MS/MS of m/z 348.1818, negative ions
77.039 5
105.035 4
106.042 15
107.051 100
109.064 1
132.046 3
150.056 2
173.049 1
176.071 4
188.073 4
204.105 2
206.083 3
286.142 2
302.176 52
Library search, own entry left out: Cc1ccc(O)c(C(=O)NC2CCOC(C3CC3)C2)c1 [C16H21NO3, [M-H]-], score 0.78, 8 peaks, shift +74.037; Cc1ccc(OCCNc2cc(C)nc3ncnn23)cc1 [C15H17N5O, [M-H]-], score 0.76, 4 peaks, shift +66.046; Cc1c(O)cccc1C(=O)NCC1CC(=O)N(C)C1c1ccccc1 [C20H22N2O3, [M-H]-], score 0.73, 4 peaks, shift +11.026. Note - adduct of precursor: [M+HCOO]-. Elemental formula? C18H25NO3. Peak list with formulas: 302.176 C18H24NO3-, 188.073 C11H10NO2-, 176.071 C10H10NO2-, 107.051 C7H7O-, 106.042 C7H6O-, 105.035 C7H5O-, 77.039 C6H5-. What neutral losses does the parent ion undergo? CH2O2 (formic acid from the adduct) to 302.176. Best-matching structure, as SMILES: Cc1ccc(O)cc1C(=O)NC1CCOC2(CCCCC2)C1. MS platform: Bruker timsTOF Pro 2. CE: 60 eV. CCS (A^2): 188.7.
